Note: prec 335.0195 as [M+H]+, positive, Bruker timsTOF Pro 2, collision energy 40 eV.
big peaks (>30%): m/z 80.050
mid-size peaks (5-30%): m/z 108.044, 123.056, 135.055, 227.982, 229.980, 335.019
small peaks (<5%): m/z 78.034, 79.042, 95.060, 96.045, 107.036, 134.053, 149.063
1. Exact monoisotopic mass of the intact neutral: 334.0117
2. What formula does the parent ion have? C15H13BrFN2O+
3. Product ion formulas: 227.982 C9H8BrFN+, 135.055 C7H7N2O+, 123.056 C6H7N2O+, 108.044 C6H6NO+, 80.050 C5H6N+, 79.042 C5H5N+
4. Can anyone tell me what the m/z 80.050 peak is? C5H6N+
5. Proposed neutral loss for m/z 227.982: C6H5NO
6. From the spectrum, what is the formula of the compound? C15H12BrFN2O
7. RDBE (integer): 10
8. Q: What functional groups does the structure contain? amide, benzene ring, pyridine, aryl fluoride, aryl bromide
9. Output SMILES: O=C(c1ccncc1)N1CCc2c(Br)ccc(F)c2C1
10. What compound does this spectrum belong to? 5-bromo-8-fluoro-2-(pyridine-4-carbonyl)-1,2,3,4-tetrahydroisoquinoline
